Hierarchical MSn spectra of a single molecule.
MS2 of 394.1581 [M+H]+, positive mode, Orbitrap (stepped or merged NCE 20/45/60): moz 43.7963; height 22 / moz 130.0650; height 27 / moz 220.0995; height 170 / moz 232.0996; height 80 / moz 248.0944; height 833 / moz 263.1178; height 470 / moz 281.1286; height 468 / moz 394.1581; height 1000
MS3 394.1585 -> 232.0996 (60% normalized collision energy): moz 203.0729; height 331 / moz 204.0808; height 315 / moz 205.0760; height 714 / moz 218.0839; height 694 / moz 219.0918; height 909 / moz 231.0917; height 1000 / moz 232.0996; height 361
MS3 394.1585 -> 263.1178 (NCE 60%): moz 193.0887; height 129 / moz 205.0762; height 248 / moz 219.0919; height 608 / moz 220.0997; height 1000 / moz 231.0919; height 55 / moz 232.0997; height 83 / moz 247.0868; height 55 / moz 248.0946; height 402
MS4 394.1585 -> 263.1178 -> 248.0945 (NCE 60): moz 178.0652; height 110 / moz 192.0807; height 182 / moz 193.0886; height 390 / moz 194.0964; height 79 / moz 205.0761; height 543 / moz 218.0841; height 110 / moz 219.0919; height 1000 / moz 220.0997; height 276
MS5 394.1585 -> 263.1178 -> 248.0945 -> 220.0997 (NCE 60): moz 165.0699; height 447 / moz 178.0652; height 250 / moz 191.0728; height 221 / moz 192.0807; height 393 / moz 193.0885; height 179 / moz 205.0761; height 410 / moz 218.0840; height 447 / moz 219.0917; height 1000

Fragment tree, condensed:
C22H24N3O2S+ -(C6H12NO2S)-> C16H12N2+
C22H24N3O2S+ -(C5H9NOS)-> C17H15N2O+ -(CH3)-> C16H12N2O+ -(CO)-> C15H12N2+
Formula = C22H23N3O2S
Smiles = COc1cccc(Nc2cc(C(=O)N3CCSCC3)nc3ccc(C)cc23)c1
Name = N-(3-METHOXYPHENYL)-6-METHYL-2-(THIOMORPHOLINE-4-CARBONYL)QUINOLIN-4-AMINE
